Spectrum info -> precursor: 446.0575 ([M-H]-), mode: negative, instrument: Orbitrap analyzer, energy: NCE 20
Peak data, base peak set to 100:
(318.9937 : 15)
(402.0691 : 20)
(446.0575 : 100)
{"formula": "C20H18ClN3O5S", "fragments": "402.0691 C19H17ClN3O3S-, 318.9937 C14H8ClN2O3S-", "smiles": "O=C(O)C1CCN(S(=O)(=O)c2ccc(Cl)c(-c3nnc(-c4ccccc4)o3)c2)CC1", "name": "1-[4-CHLORO-3-(5-PHENYL-1,3,4-OXADIAZOL-2-YL)BENZENESULFONYL]PIPERIDINE-4-CARBOXYLIC ACID"}
